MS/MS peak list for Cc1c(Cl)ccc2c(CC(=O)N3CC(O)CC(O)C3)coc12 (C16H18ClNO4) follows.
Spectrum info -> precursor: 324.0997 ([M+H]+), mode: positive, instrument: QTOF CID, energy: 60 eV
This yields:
(65.0390, 3)
(67.0417, 10)
(80.0493, 19)
(82.0652, 58)
(89.0386, 3)
(100.0759, 18)
(115.0548, 100)
(116.0625, 76)
(125.0157, 4)
(149.0167, 4)
(151.0316, 20)
(179.0266, 90)
